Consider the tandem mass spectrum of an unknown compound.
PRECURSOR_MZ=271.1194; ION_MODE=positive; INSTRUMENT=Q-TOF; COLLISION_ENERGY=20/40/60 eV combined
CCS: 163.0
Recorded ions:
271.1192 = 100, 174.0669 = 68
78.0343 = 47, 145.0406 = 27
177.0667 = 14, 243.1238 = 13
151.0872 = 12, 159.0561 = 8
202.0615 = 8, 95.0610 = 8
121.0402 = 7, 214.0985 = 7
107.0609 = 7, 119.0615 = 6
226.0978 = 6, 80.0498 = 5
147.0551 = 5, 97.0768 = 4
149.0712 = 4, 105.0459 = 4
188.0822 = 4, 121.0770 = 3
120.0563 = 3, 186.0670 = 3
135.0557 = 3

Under [M+H]+, neutral M equals 271.1194 - 1.0073 = 270.1121 Da.
10 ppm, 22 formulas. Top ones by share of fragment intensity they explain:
C14H14N4O2 +1.7 ppm, 100%
C12H19N2O3P -4.5 ppm, 83%
C9H15ClN8 +4.8 ppm, 93%
C13H19ClN2O2 -5.1 ppm, 72%
m/z 243.1238 fits C13H15N4O+ from C14H14N4O2 but has no sub-formula in C9H15ClN8.
Best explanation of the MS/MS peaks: C14H14N4O2 (+1.7 ppm, RDBE 10).
Product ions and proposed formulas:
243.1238 C13H15N4O+, loss of carbon monoxide (CO)
174.0669 C9H8N3O+, loss of C5H7NO
159.0561 C9H7N2O+, loss of C5H8N2O
145.0406 C8H5N2O+, loss of C6H10N2O
78.0343 C5H4N+, loss of C9H11N3O2
Which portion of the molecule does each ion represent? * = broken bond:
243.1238 *CN(CC1(N*)CC1)c1cc(=O)n2ccccc2n1
145.0406 *c1cc(=O)n2ccccc2n1
Annotation: O=C1CN(c2cc(=O)n3ccccc3n2)CC2(CC2)N1, C14H14N4O2
